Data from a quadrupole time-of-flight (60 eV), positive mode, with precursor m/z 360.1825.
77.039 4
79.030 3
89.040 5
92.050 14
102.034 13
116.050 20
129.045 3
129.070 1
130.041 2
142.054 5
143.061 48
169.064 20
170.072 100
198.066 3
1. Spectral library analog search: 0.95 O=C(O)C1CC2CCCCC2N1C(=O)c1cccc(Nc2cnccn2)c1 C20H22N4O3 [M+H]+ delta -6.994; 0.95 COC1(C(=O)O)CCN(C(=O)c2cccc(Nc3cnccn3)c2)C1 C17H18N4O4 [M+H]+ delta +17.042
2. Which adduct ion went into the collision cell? [M+H]+
3. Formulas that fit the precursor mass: C11H30N5O4PS (-1.1 ppm), C21H21N5O (+1.7 ppm), C17H26FNO6 (+2.2 ppm), C15H31F2NO2S2 (-3.4 ppm), C15H26ClN5O3 (+7.8 ppm); 50 CHNOPSFCl formulas within 10 ppm
4. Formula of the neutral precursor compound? C21H21N5O
5. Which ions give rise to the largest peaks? 170.072 C10H8N3+, 143.061 C9H7N2+, 116.050 C8H6N+, 102.034 C7H4N+, 92.050 C6H6N+
6. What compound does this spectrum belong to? N-{3-[(3S,4R)-3-amino-4-phenylpyrrolidine-1-carbonyl]phenyl}pyrazin-2-amine
7. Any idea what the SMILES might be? NC1CN(C(=O)c2cccc(Nc3cnccn3)c2)CC1c1ccccc1
